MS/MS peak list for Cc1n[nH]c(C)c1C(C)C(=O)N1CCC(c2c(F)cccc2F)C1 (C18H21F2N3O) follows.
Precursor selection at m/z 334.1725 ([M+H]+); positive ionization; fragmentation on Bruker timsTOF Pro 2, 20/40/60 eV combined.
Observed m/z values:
TALL (> 30 %): 123.092 [C7H11N2+]; 334.174 [C18H22F2N3O+]
MEDIUM (5–30 %): 127.036 [C7H5F2+]; 184.093 [C10H12F2N+]
SHORT (≤ 5 %): 82.066 [C5H8N+]; 83.072 [C5H9N+]
